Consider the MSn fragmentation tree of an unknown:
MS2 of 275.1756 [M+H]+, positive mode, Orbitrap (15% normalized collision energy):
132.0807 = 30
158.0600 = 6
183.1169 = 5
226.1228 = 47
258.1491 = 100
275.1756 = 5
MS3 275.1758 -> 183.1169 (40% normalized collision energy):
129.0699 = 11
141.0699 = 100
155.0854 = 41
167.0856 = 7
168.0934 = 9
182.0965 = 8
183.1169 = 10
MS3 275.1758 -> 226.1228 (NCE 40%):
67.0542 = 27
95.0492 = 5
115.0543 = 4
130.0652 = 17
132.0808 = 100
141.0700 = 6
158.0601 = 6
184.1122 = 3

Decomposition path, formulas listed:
C16H23N2O2+ -(CH7NO)-> C15H16NO+
1. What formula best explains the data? C16H22N2O2
2. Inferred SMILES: COC1(CC(=O)NC2Cc3ccccc3C2N)CCC1
